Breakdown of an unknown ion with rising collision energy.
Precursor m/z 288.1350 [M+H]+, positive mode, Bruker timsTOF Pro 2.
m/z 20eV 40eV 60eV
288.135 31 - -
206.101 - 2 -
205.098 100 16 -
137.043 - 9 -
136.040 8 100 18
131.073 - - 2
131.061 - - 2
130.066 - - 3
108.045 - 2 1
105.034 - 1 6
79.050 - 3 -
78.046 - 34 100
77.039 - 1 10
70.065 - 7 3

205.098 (C11H13N2O2+) dominates at low energy and 78.046 (C6H6+) at high energy.
Question: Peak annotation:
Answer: 205.098 C11H13N2O2+; 136.040 C7H6NO2+; 78.046 C6H6+
Question: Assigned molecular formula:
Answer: C15H17N3O3
Question: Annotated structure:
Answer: Cc1cc(C2CCCN2Cc2ccccc2[N+](=O)[O-])no1
